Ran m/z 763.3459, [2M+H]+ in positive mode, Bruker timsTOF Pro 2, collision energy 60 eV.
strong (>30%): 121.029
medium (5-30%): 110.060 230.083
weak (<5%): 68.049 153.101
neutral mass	381.1689
formula	C21H23N3O4
rdbe	12
smiles	Cc1cc(C2CCCN2C(=O)c2ccc(OCc3c(C)noc3C)cc2)no1
name	3-(1-{4-[(3,5-dimethyl-1,2-oxazol-4-yl)methoxy]benzoyl}pyrrolidin-2-yl)-5-methyl-1,2-oxazole
